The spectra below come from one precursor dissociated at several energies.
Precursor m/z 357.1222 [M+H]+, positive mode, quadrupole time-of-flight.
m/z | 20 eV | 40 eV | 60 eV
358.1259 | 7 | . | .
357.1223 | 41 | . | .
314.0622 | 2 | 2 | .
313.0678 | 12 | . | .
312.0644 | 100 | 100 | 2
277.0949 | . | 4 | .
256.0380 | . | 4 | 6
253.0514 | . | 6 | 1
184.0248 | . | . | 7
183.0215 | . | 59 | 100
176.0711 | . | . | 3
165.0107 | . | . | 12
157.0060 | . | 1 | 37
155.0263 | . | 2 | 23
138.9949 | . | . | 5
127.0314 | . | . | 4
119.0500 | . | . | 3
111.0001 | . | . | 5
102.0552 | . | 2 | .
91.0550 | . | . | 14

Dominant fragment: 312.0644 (C14H15ClNO5+) at low energy, 183.0215 (C9H8ClO2+) at high energy.
1. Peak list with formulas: 312.0644 C14H15ClNO5+, 183.0215 C9H8ClO2+, 165.0107 C9H6ClO+, 157.0060 C7H6ClO2+, 155.0263 C8H8ClO+, 91.0550 C7H7+
2. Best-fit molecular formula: C16H21ClN2O5
3. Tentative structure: CN(C)CCN(CC(=O)O)C(=O)Cc1cc(Cl)c2c(c1)OCCO2
